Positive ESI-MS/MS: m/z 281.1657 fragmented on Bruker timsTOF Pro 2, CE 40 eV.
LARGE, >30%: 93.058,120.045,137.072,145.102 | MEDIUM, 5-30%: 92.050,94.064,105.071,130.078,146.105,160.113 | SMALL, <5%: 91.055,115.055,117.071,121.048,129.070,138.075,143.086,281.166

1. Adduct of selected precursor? [M+H]+
2. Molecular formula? C18H20N2O
3. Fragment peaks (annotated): 145.102 C11H13+; 137.072 C7H9N2O+; 120.045 C7H6NO+; 105.071 C8H9+; 93.058 C6H7N+
4. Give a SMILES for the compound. Cc1ccc2c(c1)C(NC(=O)Cc1cccnc1)CCC2
